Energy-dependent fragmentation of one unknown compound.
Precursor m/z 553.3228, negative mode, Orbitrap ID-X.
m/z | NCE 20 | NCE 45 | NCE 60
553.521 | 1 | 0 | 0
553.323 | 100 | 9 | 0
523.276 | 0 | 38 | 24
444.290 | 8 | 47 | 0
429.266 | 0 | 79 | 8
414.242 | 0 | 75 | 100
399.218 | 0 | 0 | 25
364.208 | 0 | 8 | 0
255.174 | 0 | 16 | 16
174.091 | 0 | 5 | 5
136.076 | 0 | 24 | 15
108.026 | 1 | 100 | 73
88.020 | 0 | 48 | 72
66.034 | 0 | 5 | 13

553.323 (C33H43F2N2O3-) rules the low-energy spectrum, and 414.242 (C28H32NO2-) rules the high-energy one.
Q: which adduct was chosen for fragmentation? [M-H]-. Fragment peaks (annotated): 523.276 C31H37F2N2O3-, 444.290 C30H38NO2-, 429.266 C29H35NO2-, 414.242 C28H32NO2-, 399.218 C27H29NO2-, 255.174 C18H23O-, 136.076 C8H10NO-, 108.026 C3H4F2NO-. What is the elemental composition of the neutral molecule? C33H44F2N2O3. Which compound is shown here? Omaveloxolone. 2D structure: CC1(C)CCC2(NC(=O)C(C)(F)F)CCC3(C)C(C(=O)C=C4C5(C)C=C(C#N)C(=O)C(C)(C)C5CCC43C)C2C1.
